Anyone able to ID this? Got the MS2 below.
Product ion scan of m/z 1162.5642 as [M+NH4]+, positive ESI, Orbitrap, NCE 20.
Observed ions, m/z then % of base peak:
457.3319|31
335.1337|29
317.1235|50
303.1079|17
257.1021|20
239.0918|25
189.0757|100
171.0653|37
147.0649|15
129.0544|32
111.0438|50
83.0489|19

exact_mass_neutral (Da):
1144.5302
Formula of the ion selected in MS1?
C55H88NO25+
Major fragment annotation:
317.1235 C14H21O8+; 189.0757 C8H13O5+; 111.0438 C6H7O2+
Determine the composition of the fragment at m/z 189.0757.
C8H13O5+
What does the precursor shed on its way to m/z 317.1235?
C41H67NO17
Empirical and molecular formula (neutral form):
C55H84O25
What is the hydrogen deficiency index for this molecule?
14
Class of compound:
Terpene glycosides
Substructure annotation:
carboxylic acid, ester, alcohol, glycoside
Report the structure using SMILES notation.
CC(=O)OC1C(C)OC(OC(=O)C23CCC(C)(C)CC2C2=CCC4C5(C)CC(O)C(OC6OC(C(=O)O)C(O)C(O)C6O)C(C)(C(=O)O)C5CCC4(C)C2(C)CC3)C(OC2OC(C)C(O)C(O)C2O)C1OC1OCC(O)(CO)C1O
